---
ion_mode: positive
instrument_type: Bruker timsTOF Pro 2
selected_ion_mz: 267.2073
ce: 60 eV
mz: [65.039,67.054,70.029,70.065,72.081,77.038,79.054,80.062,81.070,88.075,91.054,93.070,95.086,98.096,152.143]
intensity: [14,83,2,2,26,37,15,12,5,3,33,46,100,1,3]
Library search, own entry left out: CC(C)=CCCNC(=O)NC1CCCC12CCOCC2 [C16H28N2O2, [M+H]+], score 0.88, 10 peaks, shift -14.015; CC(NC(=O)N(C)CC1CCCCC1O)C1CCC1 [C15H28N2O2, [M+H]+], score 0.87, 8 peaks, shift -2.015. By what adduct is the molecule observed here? [M+H]+. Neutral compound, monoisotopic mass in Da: 266.1994. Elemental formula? C15H26N2O2. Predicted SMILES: CCC(NCC1CC=CCC1)C(=O)N1CCOCC1.
